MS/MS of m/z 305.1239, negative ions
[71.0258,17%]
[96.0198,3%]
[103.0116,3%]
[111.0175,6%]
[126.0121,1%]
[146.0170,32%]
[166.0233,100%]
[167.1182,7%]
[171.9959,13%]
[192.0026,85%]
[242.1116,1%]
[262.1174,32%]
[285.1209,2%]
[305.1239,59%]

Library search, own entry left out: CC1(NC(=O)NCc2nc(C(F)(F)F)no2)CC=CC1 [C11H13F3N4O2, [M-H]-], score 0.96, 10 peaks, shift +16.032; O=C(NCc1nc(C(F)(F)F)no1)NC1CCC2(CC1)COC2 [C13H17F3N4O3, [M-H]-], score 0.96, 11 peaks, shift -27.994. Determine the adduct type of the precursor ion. [M-H]-. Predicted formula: C12H17F3N4O2. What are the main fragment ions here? 192.0026 C5HF3N3O2-, 171.9959 C5F2N3O2-, 166.0233 C4H3F3N3O-, 146.0170 C4H2F2N3O-, 71.0258 C2H3N2O-. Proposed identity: 3-[(1-propylcyclopropyl)methyl]-1-{[3-(trifluoromethyl)-1,2,4-oxadiazol-5-yl]methyl}urea. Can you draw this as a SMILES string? CCCC1(CNC(=O)NCc2nc(C(F)(F)F)no2)CC1. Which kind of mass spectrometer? Bruker timsTOF Pro 2. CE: 20 eV. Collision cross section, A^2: 166.5.
